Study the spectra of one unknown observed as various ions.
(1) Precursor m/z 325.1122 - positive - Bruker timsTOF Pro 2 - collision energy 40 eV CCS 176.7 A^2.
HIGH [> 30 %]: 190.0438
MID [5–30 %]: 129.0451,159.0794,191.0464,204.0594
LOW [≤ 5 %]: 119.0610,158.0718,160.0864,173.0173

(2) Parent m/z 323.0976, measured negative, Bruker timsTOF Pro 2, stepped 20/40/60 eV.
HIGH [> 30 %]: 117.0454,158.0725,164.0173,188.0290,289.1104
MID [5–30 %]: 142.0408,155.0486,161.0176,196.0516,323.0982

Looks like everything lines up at 324.1049 from 325.1122 as [M+H]+; 324.1049 from 323.0976 as [M-H]- neutral.
formula: C17H16N4OS
fragments: from the [M-H]- precursor, 188.0290 C9H6N3S-, 164.0173 C8H6NOS-, 158.0725 C9H8N3-, 142.0408 C8H4N3-
smiles: Nc1nc(CSCC(=O)Nc2ccccc2)nc2ccccc12
